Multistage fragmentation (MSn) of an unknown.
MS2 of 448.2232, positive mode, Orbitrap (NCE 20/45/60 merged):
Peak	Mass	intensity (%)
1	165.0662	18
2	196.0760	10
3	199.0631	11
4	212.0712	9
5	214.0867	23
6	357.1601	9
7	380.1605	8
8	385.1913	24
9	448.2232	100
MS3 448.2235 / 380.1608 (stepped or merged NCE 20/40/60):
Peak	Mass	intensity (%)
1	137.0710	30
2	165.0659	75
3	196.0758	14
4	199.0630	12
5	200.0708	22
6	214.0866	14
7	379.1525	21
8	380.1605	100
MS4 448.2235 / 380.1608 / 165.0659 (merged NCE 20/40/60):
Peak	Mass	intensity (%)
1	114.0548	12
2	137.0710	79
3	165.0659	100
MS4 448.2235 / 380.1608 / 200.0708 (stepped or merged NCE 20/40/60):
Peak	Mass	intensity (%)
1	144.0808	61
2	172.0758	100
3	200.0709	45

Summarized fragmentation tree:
C26H30N3O4+, minus C5H8 gives C21H22N3O4+, minus C13H13NO2 gives C8H9N2O2+
C26H30N3O4+, minus C5H8 gives C21H22N3O4+, minus C9H12N2O2 gives C12H10NO2+
Adduct	[M+H]+
Formula	C26H29N3O4
Smiles	CC1(C)C=Cc2c(ccc3c2N=C2C3(O)CC34NC(=O)C5(CCCN5C3=O)CC4C2(C)C)O1
Name	Taichunamide H
Reported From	Aspergillus versicolor
